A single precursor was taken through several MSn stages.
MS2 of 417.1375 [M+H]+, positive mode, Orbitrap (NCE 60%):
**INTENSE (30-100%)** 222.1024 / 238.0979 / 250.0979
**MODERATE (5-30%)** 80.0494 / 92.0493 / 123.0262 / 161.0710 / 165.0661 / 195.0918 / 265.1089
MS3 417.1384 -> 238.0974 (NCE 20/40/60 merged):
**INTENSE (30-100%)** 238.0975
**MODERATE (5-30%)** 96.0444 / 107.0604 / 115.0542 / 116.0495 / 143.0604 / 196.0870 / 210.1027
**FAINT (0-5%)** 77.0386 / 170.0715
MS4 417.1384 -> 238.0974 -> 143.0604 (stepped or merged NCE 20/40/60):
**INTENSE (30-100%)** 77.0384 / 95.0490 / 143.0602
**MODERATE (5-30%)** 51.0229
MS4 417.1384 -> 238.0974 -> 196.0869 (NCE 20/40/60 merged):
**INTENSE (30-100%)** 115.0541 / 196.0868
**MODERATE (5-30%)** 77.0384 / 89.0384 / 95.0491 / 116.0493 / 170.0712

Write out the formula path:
C23H21N4O2S+ -(C9H9NOS)-> C14H12N3O+ -(C2H2O)-> C12H10N3+
Formula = C23H20N4O2S
Smiles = O=C(CSc1ccccc1)N1CCc2nc3cc(-c4ccccc4)[nH]n3c(=O)c2C1
